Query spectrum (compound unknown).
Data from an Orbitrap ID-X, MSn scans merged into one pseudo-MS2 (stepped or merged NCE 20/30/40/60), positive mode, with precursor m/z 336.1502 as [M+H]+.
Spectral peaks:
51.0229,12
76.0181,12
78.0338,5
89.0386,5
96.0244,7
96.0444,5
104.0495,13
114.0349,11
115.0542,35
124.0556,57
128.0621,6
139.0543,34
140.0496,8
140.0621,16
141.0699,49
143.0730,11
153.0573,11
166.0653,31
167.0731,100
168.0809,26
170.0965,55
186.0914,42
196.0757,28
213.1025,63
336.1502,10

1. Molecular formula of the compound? C20H18FN3O
2. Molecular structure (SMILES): Cc1cccc(-c2cncc(C(=O)NC(C)c3ncccc3F)c2)c1
